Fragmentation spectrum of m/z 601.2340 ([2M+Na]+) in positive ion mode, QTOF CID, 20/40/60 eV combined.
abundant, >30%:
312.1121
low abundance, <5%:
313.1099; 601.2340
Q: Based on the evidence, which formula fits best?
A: C15H16FN3O2
Q: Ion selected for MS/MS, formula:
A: C30H32F2N6NaO4+
Q: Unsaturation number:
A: 9
